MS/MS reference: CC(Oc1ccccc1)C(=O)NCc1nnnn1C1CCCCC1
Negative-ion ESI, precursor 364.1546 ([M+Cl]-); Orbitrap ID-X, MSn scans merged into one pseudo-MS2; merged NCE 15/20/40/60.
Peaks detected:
{"peaks": [[42.0096, 12], [93.0344, 62, "C6H5O-"], [123.0925, 85], [256.1569, 45, "C14H18N5-"], [285.1610, 28], [318.1130, 13], [328.1770, 63, "C17H22N5O2-"], [364.1527, 100]]}
